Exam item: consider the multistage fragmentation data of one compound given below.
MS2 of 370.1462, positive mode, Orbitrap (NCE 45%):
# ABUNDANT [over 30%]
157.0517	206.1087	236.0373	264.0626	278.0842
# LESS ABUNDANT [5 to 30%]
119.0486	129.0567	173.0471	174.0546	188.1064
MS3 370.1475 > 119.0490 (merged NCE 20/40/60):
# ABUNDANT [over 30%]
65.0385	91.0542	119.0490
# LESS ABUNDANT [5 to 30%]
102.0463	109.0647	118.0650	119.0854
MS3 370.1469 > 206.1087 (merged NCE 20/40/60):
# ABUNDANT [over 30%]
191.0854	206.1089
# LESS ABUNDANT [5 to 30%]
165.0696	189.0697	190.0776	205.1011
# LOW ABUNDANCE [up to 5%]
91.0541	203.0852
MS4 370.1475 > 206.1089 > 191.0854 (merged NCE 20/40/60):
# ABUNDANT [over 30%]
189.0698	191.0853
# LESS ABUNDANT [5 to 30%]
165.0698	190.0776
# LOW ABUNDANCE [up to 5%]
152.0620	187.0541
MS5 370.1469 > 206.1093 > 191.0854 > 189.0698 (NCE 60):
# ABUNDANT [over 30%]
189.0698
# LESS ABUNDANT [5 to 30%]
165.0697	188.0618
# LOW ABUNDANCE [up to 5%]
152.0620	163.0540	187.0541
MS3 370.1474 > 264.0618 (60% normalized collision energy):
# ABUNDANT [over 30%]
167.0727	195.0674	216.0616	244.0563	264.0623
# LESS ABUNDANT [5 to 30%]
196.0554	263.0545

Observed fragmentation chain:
C21H24NO3S+ -(C5H10NO3S)-> C16H14+ -(CH3)-> C15H11+ -(H2)-> C15H9+
C21H24NO3S+ -(C4H12NO2)-> C17H12OS+
Adduct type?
[M+H]+
MolecularFormula:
C21H23NO3S
Is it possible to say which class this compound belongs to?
Phenylpropanoids and polyketides > Stilbenes
Suggested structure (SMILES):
c1cc(C)ccc1C1=C(c2ccc(S(C)(=O)=O)cc2)CN(CCC)C1=O
Name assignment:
Imrecoxib
